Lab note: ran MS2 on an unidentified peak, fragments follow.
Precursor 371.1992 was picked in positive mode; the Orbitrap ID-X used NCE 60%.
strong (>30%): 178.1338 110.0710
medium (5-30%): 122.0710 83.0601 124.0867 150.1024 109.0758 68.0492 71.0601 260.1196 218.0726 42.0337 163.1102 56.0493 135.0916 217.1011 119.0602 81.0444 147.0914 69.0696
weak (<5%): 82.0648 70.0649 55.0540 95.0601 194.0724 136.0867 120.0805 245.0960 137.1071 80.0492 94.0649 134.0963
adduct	[M+H]+
neutral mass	370.1917
formula	C19H23FN6O
groups	methoxy; benzene ring; piperidine; pyrazole; pyrimidine; aryl fluoride
smiles	COc1ccc2c(NC3CCCN(c4cc(C)nn4C)C3)ncnc2c1F
